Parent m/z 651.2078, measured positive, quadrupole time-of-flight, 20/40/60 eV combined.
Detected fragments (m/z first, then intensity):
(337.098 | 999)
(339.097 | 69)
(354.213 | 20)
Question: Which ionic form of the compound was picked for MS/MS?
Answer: [2M+Na]+
Question: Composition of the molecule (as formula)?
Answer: C17H18N2O2S
